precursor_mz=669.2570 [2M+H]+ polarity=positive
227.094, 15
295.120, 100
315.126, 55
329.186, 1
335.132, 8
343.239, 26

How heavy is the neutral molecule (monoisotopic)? 334.1241
Assigned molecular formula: C16H16F2N4O2
Unsaturation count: 10
Substructures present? amide, benzene ring, pyrazole
Enter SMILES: Cc1[nH]nc(C(F)F)c1NC(=O)c1cccc(NC(=O)C2CC2)c1
Which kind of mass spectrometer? Bruker timsTOF Pro 2
Collision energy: 40 eV
CCS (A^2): 260.2
